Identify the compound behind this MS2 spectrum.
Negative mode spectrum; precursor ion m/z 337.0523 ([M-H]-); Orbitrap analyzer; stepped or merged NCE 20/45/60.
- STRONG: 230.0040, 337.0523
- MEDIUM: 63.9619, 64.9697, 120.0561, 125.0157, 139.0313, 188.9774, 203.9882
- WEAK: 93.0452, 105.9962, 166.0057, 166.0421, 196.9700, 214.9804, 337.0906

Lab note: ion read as [M-H]-, so M = 337.0523 + 1.0073 = 338.0596 Da.
Within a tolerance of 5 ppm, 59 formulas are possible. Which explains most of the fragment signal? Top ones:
C12H11FN6O3S -0.5 ppm, 99%
C13H15N4O3PS -2.0 ppm, 100%
C14H15ClN4O2S -2.5 ppm, 100%
C11H18N2O6S2 -3.1 ppm, 96%
Product-ion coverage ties C14H15ClN4O2S with C13H15N4O3PS; formula assigned as C14H15ClN4O2S (-2.5 ppm, RDBE 9).
Product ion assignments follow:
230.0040 C9H9ClNO2S-, loss of C5H5N3
188.9774 C7H6ClO2S-, loss of C7H8N4
125.0157 C7H6Cl-, loss of C7H8N4O2S
64.9697 HO2S-, loss of C14H13ClN4
63.9619 O2S-, loss of C14H14ClN4
Parts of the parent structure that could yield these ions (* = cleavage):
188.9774 *S(=O)(=O)c1ccc(C)c(Cl)c1
125.0157 *c1ccc(C)c(Cl)c1
It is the C14H15ClN4O2S compound drawn as Cc1ccc(S(=O)(=O)NC2CN(c3cnccn3)C2)cc1Cl.
